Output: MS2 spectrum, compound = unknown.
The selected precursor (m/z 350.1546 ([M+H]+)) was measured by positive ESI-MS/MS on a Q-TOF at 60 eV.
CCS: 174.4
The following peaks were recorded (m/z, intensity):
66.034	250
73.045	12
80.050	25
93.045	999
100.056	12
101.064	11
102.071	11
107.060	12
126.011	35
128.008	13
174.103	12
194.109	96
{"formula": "C17H21ClFN5", "smiles": "C1(F)CC(CN(C)Cc2ccc(Cl)cn2)N(Cc2cncnc2)C1"}
